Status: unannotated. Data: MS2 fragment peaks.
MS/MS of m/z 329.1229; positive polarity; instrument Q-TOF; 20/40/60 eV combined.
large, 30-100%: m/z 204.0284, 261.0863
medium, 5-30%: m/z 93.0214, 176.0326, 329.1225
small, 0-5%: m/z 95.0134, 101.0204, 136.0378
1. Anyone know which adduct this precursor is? [M+H]+
2. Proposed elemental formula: C14H15F3N4O2
3. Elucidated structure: C(=O)(NCCCn1ccnc1)c1ccc(OCC(F)(F)F)nc1
4. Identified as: N-[3-(1H-imidazol-1-yl)propyl]-6-(2,2,2-trifluoroethoxy)pyridine-3-carboxamide
